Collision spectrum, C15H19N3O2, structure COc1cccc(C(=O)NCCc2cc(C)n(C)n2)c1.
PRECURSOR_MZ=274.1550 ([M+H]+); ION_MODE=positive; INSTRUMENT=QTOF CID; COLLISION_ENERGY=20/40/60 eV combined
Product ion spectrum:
77.039|50 "C6H5+"; 79.055|4 "C6H7+"; 92.026|35; 107.050|48 "C7H7O+"; 123.092|93 "C7H11N2+"; 135.045|100 "C8H7O2+"; 256.145|2 "C15H18N3O+"; 257.131|2 "C15H17N2O2+"; 274.156|57 "C15H20N3O2+"
Ion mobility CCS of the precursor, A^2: 167.4
